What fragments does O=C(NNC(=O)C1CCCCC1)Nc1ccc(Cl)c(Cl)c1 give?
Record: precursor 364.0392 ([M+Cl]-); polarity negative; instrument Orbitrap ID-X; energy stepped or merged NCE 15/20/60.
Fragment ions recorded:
#m/z|relative abundance|ion
41.998|11|CNO-
141.103|100|C7H13N2O-
167.082|17|C8H11N2O2-
328.062|85|C14H16Cl2N3O2-
